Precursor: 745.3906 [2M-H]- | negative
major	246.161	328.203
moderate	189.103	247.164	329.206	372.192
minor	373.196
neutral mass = 373.2002
formula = C20H27N3O4
fragments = 372.192 C20H26N3O4-, 328.203 C19H26N3O2-, 246.161 C14H20N3O-, 189.103 C11H13N2O-
smiles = O=C(CN1CCCCCC1)Nc1cccc(NC(=O)C2(C(=O)O)CCC2)c1
instrument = Bruker timsTOF Pro 2
collision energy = 40 eV
ccs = 277.0
